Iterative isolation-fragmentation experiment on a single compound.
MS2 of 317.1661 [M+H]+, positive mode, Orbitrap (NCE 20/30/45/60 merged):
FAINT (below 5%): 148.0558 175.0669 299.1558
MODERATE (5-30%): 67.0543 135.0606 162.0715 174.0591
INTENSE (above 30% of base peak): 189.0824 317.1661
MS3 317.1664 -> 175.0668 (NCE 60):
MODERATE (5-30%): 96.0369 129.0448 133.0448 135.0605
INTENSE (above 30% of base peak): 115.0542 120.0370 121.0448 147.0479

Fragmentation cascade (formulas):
C18H22FN2O2+ -(C8H14O2)-> C10H8FN2+
Q: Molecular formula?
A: C18H21FN2O2
Q: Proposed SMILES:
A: OC1CCC(C(O)CC2c3c(F)cccc3-c3cncn32)CC1
